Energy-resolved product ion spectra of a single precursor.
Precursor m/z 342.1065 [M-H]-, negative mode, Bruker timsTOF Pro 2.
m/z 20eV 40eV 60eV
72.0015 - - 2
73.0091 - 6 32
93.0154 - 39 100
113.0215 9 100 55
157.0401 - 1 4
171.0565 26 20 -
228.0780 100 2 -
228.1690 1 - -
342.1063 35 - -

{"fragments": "228.0780 C12H10N3O2-, 171.0565 C10H7N2O-, 113.0215 C6H3F2-", "formula": "C18H15F2N3O2", "smiles": "CNC(=O)Cn1ccc2ccc(NC(=O)c3cccc(F)c3F)cc21"}
